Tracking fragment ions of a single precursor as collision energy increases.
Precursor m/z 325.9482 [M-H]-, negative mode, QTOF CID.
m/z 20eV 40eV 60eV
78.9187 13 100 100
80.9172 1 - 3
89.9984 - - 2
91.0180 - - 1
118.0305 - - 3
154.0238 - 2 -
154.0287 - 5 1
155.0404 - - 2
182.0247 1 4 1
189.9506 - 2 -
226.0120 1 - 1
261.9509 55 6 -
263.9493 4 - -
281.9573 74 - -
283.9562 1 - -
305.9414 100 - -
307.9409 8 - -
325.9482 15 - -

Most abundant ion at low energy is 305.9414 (C12H5BrNO4-); at high energy it is 78.9187 (Br-).
1. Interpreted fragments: 305.9414 C12H5BrNO4-, 281.9573 C11H6BrFNO2-, 261.9509 C11H5BrNO2-, 78.9187 Br-
2. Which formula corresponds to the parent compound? C12H7BrFNO4
3. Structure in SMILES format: O=C(O)c1ccc(F)c(NC(=O)c2coc(Br)c2)c1
4. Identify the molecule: 3-(5-bromofuran-3-amido)-4-fluorobenzoic acid
